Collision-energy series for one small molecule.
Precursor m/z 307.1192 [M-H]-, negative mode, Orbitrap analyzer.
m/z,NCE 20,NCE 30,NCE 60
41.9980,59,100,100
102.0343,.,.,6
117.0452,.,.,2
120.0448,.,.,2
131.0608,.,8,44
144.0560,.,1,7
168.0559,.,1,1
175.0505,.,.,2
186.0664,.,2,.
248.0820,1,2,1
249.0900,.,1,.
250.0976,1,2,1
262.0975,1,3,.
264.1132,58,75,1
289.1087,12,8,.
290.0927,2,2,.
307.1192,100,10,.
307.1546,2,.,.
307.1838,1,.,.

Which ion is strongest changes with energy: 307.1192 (C17H15N4O2-) at the low end, 41.9980 (CNO-) at the high end.
Give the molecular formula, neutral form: C17H16N4O2. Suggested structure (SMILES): c1(CNC(=O)c2ccccc2)nc2ccccc2n1CC(N)=O.
